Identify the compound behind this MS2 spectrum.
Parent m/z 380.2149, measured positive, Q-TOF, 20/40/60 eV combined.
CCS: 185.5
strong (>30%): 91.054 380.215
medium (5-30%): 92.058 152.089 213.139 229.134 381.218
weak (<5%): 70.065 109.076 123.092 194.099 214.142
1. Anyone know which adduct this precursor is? [M+H]+
2. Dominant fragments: 229.134 C14H17N2O+, 213.139 C14H17N2+, 194.099 C8H14F2NO2+, 152.089 C6H12F2NO+, 109.076 C6H9N2+, 91.054 C7H7+, 70.065 C4H8N+
3. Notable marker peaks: 91.054 = benzyl/tropylium
4. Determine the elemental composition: C20H27F2N3O2
5. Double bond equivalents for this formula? 8
6. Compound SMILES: c1ccc(Cn2nc(C)c(C3COCCN3CCOCC(F)F)c2C)cc1
